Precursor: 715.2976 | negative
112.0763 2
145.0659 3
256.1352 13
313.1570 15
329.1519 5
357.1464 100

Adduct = [2M-H]-
Neutral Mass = 358.1529
Formula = C19H22N2O5
Precursor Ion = C38H43N4O10-
Smiles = c1c(C)c(C)cc2occ(C(=O)N3CC(C(=O)NC)CCC3C(=O)O)c12
Instrument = Bruker timsTOF Pro 2
Collision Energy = stepped 20/40/60 eV
Ccs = 244.8
